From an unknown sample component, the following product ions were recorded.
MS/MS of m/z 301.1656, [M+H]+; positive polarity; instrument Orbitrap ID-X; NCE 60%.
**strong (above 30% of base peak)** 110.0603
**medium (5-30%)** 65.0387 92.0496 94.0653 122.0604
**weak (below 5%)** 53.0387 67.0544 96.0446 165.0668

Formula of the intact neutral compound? C16H20N4O2. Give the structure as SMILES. COc1ncccc1CN(C)C(=O)c1n[nH]c2c1CCCC2. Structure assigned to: N-[(2-METHOXYPYRIDIN-3-YL)METHYL]-N-METHYL-4,5,6,7-TETRAHYDRO-1H-INDAZOLE-3-CARBOXAMIDE.
